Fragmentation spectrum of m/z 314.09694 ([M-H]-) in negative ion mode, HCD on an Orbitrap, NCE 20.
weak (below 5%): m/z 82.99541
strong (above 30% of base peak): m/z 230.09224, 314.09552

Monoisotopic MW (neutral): 315.1041. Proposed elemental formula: C16H17N3O2S. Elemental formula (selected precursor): C16H16N3O2S-. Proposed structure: O=C(Cn1c(NCCCO)nc2ccccc21)c1cccs1.
